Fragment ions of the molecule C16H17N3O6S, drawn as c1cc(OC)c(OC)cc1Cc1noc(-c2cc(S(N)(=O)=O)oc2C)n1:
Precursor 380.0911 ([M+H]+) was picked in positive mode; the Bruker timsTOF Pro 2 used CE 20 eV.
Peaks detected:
dominant (>30%) at m/z 151.076 [C9H11O2+],188.002.
intermediate (5-30%) at m/z 193.098 [C10H13N2O2+],194.082,380.092 [C16H18N3O6S+].
minor (<5%) at m/z 349.074 [C15H15N3O5S+],365.068 [C15H15N3O6S+].
CCS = 193.7
